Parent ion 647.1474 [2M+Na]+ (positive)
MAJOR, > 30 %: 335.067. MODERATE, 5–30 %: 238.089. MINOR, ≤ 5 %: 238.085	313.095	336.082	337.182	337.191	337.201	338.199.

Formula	C13H16N2O5S
Fragments	335.067 C13H16N2NaO5S+; 238.089 C12H16NO2S+
Smiles	Cc1ccc(S(=O)(=O)N2CCC(C(=O)O)C2)cc1C(N)=O
Instrument	Bruker timsTOF Pro 2
Collision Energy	stepped 20/40/60 eV
Ccs	238.6
